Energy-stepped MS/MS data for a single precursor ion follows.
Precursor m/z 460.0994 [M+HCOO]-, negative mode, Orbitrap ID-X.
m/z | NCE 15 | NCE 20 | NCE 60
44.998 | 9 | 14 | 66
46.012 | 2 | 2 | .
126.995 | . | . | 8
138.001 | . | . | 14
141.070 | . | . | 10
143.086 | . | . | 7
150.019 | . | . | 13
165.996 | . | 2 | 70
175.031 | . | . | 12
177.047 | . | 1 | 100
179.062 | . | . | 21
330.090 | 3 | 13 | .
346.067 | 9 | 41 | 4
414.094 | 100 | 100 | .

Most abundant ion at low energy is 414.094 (C22H21ClNO3S-); at high energy it is 177.047 (C11H10Cl-).
fragments: 414.094 C22H21ClNO3S-; 346.067 C18H17ClNO2S-; 330.090 C18H17ClNO3-; 179.062 C11H12Cl-; 177.047 C11H10Cl-; 175.031 C11H8Cl-; 165.996 C7H4NO2S-; 150.019 C7H4NO3-
formula: C22H22ClNO3S
smiles: Clc1ccc(C2(C(=O)NCC(O)(c3ccsc3)c3ccco3)CCCC2)cc1
